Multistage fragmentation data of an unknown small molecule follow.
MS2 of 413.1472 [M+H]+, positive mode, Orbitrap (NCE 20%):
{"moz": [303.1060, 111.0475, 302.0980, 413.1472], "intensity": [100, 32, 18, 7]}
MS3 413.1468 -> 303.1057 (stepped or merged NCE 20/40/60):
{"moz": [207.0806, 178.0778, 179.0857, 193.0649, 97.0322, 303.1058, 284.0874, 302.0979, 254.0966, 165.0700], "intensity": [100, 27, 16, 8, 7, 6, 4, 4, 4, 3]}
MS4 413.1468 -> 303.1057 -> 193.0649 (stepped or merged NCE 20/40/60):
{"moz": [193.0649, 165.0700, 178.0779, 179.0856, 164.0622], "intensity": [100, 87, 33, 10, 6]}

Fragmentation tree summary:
C26H19F2N2O+ -(C6H5FN)-> C20H14FNO+ -(C6H5FN)-> C14H9O+
Q: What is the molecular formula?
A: C26H18F2N2O
Q: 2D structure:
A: O=C1c2ccccc2C(Cc2ccnc(F)c2)(Cc2ccnc(F)c2)c2ccccc21
